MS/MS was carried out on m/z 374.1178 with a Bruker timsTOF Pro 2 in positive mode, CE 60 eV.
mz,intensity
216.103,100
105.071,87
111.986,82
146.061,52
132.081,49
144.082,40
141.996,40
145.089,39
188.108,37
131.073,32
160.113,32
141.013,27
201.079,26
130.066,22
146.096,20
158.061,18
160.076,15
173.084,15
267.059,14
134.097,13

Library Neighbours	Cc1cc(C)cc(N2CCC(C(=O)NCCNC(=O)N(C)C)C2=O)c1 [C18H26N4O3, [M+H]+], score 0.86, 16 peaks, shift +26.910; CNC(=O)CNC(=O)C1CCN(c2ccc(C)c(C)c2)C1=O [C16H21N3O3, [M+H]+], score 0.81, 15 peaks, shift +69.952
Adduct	[M+H]+
Neutral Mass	373.1096
Formula	C18H19N3O4S
Name	2-({[1-(3,4-dimethylphenyl)-2-oxopyrrolidin-3-yl]formamido}methyl)-1,3-thiazole-4-carboxylic acid
Smiles	Cc1ccc(N2CCC(C(=O)NCc3nc(C(=O)O)cs3)C2=O)cc1C
